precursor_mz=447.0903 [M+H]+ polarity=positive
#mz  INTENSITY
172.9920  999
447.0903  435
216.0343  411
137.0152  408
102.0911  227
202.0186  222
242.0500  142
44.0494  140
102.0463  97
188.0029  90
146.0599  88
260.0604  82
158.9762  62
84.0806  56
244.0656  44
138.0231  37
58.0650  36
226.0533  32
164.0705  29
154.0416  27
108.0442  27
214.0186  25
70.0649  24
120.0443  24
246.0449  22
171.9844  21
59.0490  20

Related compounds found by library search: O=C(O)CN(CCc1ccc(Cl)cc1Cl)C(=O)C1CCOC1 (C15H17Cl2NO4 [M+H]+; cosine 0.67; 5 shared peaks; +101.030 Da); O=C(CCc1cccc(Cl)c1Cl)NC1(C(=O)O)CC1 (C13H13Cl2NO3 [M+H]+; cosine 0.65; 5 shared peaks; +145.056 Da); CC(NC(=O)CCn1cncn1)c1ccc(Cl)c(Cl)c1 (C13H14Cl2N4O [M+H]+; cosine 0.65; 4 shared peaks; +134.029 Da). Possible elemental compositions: C18H18N6O4S2 (-0.2 ppm), C19H24Cl2N2O4S (-0.8 ppm), C12H25F2O11PS (+1.6 ppm), C12H24Cl2N8O2S2 (-2.3 ppm), C23H15FN4O3S (-4.2 ppm); 188 CHNOPSFCl formulas within 5 ppm. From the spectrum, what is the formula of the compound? C19H24Cl2N2O4S. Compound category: Benzene and substituted derivatives / Sulfanilides. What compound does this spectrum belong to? N-(4-{3-[2-(3,4-Dichlorophenyl)ethyl](methyl)amino]-2-hydroxypropoxy}phenyl)methanesulfonamide. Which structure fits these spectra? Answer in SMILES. CN(CCc1ccc(Cl)c(Cl)c1)CC(O)COc1ccc(NS(C)(=O)=O)cc1. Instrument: Orbitrap ID-X. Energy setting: stepped or merged NCE 20/45/60.
